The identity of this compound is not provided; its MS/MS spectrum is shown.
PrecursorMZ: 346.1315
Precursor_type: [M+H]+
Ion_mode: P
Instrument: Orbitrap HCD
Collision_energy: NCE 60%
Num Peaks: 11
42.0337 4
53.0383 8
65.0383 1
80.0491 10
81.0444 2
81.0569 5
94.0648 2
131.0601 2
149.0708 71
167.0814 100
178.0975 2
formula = C18H20ClN3O2
smiles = Cn1nc(C(=O)N2CCC(Oc3ccccc3Cl)C2)cc1C1CC1
